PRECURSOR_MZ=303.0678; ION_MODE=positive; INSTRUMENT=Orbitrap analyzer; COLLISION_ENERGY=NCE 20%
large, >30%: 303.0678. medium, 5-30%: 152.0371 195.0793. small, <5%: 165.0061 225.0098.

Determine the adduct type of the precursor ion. [M+H]+
Chemical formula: C8H18N2O6S2
Functional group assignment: tertiary amine, sulfonic acid, piperazine
Putative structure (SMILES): O=S(=O)(O)CCN1CCN(CCS(=O)(=O)O)CC1
Title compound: PIPES
